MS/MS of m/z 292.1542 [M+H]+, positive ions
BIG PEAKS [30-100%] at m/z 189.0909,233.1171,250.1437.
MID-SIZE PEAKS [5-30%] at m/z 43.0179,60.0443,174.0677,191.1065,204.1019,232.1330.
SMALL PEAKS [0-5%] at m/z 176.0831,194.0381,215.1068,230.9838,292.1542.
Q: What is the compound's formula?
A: C16H21NO4
Q: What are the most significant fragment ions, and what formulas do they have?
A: 250.1437 C14H20NO3+; 233.1171 C14H17O3+; 189.0909 C12H13O2+
Q: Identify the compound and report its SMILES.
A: COc1ccc(OC)c2c1CCC(NC(C)=O)(C(C)=O)C2
Q: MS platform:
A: Orbitrap ID-X
Q: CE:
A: 30% (normalized)
